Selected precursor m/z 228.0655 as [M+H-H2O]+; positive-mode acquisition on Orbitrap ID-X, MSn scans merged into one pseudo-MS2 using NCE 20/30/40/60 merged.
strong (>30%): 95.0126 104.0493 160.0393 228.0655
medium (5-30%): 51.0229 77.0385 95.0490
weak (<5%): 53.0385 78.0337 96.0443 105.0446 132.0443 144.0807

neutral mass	245.0688
fragments	160.0393 C9H6NO2+; 104.0493 C7H6N+; 95.0490 C6H7O+; 95.0126 C5H3O2+; 77.0385 C6H5+
formula	C13H11NO4
groups	carboxylic acid, amide, benzene ring, furan
smiles	Cc1cccc(C(=O)O)c1NC(=O)c1ccco1
name	2-(furan-2-amido)-3-methylbenzoic acid
